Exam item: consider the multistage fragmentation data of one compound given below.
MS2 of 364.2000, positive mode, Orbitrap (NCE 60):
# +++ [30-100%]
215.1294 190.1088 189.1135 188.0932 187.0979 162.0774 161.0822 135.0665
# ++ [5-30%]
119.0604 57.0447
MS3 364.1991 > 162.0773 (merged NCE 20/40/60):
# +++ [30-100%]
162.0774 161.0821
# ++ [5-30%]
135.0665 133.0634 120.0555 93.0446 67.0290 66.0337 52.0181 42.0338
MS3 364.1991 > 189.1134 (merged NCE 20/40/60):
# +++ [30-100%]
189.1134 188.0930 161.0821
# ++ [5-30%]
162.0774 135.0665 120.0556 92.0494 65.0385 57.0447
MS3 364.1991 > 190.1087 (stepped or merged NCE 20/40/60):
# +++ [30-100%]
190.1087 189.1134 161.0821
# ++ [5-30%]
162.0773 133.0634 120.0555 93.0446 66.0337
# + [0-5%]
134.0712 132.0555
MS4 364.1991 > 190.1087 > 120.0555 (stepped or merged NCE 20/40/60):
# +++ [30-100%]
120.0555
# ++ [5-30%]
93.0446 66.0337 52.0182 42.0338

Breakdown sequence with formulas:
C18H22N9+ -(C11H14N4)-> C7H8N5+
C18H22N9+ -(C8H9N5)-> C10H13N4+
C18H22N9+ -(C9H10N4)-> C9H12N5+ -(C3H6N2)-> C6H6N3+
Adduct: [M+H]+
Based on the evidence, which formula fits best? C18H21N9
Annotated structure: Cc1cc2c(N3CCCN(c4ccc5nnc(C)n5n4)CC3)nccn2n1
